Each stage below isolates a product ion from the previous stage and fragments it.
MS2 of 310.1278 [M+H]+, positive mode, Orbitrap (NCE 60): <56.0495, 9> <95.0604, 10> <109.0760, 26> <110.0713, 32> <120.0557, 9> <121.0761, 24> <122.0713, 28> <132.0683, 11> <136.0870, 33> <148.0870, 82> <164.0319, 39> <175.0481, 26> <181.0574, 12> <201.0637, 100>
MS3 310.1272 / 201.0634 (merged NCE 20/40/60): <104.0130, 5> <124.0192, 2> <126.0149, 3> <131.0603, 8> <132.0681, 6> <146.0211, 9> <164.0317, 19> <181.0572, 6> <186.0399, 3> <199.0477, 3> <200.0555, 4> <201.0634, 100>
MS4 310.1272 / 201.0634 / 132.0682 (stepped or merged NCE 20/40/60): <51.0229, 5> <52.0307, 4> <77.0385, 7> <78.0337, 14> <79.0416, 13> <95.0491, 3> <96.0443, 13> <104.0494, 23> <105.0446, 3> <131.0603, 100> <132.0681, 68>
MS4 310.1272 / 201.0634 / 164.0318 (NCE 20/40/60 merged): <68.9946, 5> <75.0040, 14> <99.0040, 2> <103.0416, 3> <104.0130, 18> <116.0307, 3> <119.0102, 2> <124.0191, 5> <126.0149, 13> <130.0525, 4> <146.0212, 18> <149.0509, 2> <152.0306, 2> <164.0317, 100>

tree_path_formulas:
C14H15F3N5+, minus C5H7N3 gives C9H8F3N2+, minus CF3 gives C8H8N2+
C14H15F3N5+, minus C5H7N3 gives C9H8F3N2+, minus FH4N gives C9H4F2N+
Molecular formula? C14H14F3N5
Compound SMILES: Cc1cc(NC2CN(c3cc(C(F)(F)F)ccn3)C2)ncn1
